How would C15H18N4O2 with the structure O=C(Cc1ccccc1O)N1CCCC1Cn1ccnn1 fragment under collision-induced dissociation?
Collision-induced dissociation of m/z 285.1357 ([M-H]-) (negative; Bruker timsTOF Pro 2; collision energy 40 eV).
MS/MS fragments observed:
m/z  RelativeIntensity
68.026  12
77.040  3
105.035  4
107.050  11
133.030  100
Ion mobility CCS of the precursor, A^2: 173.6
